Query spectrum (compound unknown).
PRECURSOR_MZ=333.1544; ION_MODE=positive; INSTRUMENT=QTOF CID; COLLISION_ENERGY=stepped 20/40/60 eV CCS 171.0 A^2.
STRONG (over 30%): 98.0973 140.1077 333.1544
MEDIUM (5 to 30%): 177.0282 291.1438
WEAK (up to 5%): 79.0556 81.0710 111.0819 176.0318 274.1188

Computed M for [M+H]+: 333.1544 - 1.0073 = 332.1471
Formula: C14H19F3N4O2, +3.4 ppm, RDBE 6 (one of 48 candidates at 10 ppm).
Product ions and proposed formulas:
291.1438 C12H18F3N4O+, loss of ketene (C2H2O)
177.0282 C6H4F3N2O+, loss of C8H16N2O
140.1077 C8H14NO+, loss of C6H6F3N3O
98.0973 C6H12N+, loss of C8H8F3N3O2
81.0710 C6H9+, loss of C8H11F3N4O2
Proposed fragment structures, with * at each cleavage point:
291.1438 *N1CCCC(NC(=O)c2cc(C(F)(F)F)n(C)n2)CC1
177.0282 *C(=O)c1cc(C(F)(F)F)n(C)n1
140.1077 *C1CCCN(C(C)=O)CC1
98.0973 *C1CCCN(*)CC1
Final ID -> CC(=O)N1CCCC(NC(=O)c2cc(C(F)(F)F)n(C)n2)CC1 | C14H19F3N4O2
